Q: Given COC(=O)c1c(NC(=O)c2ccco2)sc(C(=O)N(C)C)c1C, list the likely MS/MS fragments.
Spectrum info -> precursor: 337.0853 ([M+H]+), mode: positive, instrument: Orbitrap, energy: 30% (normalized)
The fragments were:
# HIGH (over 30%)
72.0440 [C3H6NO+], 260.0010 [C12H6NO4S+], 292.0276 [C13H10NO5S+], 305.0591 [C14H13N2O4S+]
# MID (5 to 30%)
95.0124 [C5H3O2+], 248.0374 [C12H10NO3S+]
